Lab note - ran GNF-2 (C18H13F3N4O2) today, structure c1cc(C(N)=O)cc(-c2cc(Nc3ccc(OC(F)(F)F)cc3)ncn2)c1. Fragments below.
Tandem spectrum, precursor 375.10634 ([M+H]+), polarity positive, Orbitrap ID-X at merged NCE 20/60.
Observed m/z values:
44.01307  3 CH2NO+
103.05408  3
104.04928  3 C7H6N+
146.05990  3
147.05522  9
175.03656  3
202.04756  6
203.04290  3
244.08736  3 C16H10N3+
288.06363  18
289.10905  5
305.09088  4
330.08517  15 C17H11F3N3O+
331.06932  29
332.10089  12 C17H13F3N3O+
375.10634  100 C18H14F3N4O2+
